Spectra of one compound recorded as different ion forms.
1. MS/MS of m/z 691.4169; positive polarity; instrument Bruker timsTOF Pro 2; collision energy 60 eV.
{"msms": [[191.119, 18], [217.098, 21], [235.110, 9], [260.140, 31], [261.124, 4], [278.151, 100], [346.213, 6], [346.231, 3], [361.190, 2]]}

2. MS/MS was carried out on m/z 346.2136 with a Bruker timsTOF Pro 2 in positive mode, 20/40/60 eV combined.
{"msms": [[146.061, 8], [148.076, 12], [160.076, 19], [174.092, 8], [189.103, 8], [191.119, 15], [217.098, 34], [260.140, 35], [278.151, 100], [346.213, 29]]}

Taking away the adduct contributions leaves 345.2048 from 691.4169 as [2M+H]+, 345.2063 from 346.2136 as [M+H]+.
1. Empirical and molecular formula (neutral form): C19H27N3O3
2. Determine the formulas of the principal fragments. from the [2M+H]+ precursor, 346.213 C19H28N3O3+; 278.151 C14H20N3O3+; 260.140 C14H18N3O2+; 217.098 C12H13N2O2+; 191.119 C11H15N2O+
3. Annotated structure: O=C(NCCOC1CCCC1)N1CC2CC(C1)c1cccc(=O)n1C2
